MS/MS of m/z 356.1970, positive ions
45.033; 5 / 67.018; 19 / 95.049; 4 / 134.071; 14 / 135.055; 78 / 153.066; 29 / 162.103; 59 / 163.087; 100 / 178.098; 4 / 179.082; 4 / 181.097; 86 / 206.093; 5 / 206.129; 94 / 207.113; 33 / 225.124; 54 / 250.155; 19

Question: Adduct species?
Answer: [M+H]+
Question: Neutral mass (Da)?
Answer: 355.1896
Question: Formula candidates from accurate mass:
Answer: C20H25N3O3 (+0.4 ppm), C17H26FN3O4 (-2.8 ppm), C18H30NO4P (-4.3 ppm); 22 CHNOPSFCl formulas within 5 ppm
Question: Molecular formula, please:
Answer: C20H25N3O3
Question: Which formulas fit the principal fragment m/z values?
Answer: 206.129 C11H16N3O+; 181.097 C9H13N2O2+; 163.087 C9H11N2O+
Question: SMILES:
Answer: CCn1nc(C(=O)N2CCOc3ccccc3C2)c2c1C(C)OC(C)C2
Question: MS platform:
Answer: Orbitrap ID-X
Question: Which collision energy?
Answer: NCE 60%
